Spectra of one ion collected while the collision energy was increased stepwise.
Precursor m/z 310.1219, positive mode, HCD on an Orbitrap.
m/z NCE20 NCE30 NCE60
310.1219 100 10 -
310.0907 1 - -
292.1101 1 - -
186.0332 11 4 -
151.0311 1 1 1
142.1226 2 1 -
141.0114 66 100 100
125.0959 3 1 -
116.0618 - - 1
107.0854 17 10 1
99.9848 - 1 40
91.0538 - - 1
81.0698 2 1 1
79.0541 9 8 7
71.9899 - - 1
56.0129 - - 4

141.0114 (C5H5N2OS+) becomes the base peak at high energy, while 310.1219 (C14H20N3O3S+) holds that role at low energy.
{"adduct": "[M+H]+", "fragments": "186.0332 C6H8N3O2S+, 141.0114 C5H5N2OS+, 107.0854 C8H11+", "formula": "C14H19N3O3S", "smiles": "Cc1ncc(NC(=O)C(=O)NC2CC3CC(CO)CC32)s1"}
